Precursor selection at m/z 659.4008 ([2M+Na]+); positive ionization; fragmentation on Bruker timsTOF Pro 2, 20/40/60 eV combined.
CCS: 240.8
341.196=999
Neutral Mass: 318.2056
Formula: C17H26N4O2
